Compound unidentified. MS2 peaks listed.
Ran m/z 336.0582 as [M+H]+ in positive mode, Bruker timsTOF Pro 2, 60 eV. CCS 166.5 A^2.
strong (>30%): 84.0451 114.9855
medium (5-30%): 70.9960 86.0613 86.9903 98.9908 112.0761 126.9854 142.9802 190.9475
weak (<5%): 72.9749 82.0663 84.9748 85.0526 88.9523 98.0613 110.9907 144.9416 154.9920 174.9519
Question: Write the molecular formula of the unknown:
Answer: C12H17NO6S2
Question: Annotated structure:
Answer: COCCC1COCCN1S(=O)(=O)c1cc(C(=O)O)cs1
